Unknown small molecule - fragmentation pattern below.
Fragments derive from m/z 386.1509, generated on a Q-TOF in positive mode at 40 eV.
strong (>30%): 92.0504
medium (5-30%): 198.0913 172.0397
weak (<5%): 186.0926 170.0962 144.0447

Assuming [M+H]+, subtracting the adduct gives 386.1509 - 1.0073 = 385.1436 Da for the neutral.
Got 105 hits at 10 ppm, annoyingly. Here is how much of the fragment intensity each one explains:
C20H20FN3O4 -0.4 ppm, 100%
C16H19N9OS +0.8 ppm, 100%
C23H19N3O3 +2.5 ppm, 100%
Parsimony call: C23H19N3O3 (+2.5 ppm, RDBE 16) beats C20H20FN3O4, which covers the fragments equally but needs more heteroatom kinds.
Formulas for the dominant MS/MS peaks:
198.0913 C13H12NO+, loss of C10H8N2O2
172.0397 C10H6NO2+, loss of C13H14N2O
92.0504 C6H6N+, loss of C17H14N2O3
Cleavage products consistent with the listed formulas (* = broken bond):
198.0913 *Cc1ccc(OCc2cccnc2)cc1
172.0397 *C(=O)c1c[nH]c(=O)c2ccccc12
92.0504 *Cc1cccnc1
The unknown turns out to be 1-oxo-N-({4-[(pyridin-3-yl)methoxy]phenyl}methyl)-1,2-dihydroisoquinoline-4-carboxamide; its formula is C23H19N3O3 and its SMILES is O=C(NCc1ccc(OCc2cccnc2)cc1)c1c[nH]c(=O)c2ccccc12.
A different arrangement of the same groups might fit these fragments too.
